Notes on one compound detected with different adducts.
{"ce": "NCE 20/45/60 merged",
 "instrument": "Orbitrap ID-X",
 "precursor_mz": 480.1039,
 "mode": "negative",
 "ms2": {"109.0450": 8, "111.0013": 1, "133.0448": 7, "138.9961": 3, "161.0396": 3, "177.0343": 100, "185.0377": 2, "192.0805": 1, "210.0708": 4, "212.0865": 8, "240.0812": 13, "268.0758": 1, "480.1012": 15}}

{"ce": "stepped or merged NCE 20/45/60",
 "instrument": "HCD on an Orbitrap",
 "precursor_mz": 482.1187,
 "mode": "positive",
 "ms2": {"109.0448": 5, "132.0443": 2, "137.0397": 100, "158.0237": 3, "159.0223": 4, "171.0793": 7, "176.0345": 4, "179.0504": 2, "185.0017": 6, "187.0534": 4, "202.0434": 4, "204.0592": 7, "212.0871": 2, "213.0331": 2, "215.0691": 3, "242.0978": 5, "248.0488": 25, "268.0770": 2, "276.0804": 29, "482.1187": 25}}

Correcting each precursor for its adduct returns 481.1112 from 480.1039 as [M-H]-, 481.1114 from 482.1187 as [M+H]+.
formula	C24H20FN3O5S
fragments	from the [M+H]+ precursor, 276.0804 C13H14N3O2S+; 248.0488 C11H10N3O2S+; 204.0592 C10H10N3S+; 185.0017 C6H5N2O3S+; 137.0397 C8H6FO+
smiles	CCOC(=O)c1sc(N2C(=O)C(=O)C(=C(O)c3ccc(C)c(F)c3)C2c2cccnc2)nc1C
